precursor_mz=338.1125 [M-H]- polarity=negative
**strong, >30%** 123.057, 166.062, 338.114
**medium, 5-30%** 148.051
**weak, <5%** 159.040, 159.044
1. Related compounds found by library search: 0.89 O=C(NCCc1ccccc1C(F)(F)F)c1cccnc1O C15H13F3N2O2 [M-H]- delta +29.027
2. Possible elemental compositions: C11H22N3O7P (+0.7 ppm), C16H16F3N3O2 (+0.9 ppm), C13H17F4N3O3 (-2.4 ppm); 65 CHNOPSFCl formulas within 10 ppm
3. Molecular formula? C16H16F3N3O2
4. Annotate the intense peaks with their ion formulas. 166.062 C7H8N3O2-, 148.051 C7H6N3O-, 123.057 C6H7N2O-
5. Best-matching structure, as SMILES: N(CCc1ccc(C(F)(F)F)cc1)C(=O)c1c(C)c(C)n[nH]c1=O
6. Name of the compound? 5,6-dimethyl-3-oxo-N-{2-[4-(trifluoromethyl)phenyl]ethyl}-2,3-dihydropyridazine-4-carboxamide
7. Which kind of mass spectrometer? Bruker timsTOF Pro 2
8. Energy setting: stepped 20/40/60 eV
9. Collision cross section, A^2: 180.3
